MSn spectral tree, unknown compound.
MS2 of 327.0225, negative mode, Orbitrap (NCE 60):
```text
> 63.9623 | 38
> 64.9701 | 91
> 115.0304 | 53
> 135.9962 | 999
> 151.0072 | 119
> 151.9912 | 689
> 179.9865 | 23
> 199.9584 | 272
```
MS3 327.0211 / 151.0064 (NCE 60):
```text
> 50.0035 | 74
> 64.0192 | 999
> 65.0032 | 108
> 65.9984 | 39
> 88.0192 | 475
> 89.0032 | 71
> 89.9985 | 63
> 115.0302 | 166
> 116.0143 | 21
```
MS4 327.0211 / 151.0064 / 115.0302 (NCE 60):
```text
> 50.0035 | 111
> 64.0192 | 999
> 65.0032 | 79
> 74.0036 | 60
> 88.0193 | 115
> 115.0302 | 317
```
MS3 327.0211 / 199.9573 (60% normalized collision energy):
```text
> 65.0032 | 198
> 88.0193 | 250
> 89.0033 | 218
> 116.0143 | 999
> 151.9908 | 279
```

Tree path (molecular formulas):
C13H12ClN2O4S-, minus C6H9NO2 gives C7H3ClNO2S-
Which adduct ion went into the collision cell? [M-H]-. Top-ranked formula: C13H13ClN2O4S. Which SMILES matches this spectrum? CC1CN(S(=O)(=O)c2ccc(C#N)c(Cl)c2)CC1C(=O)O.
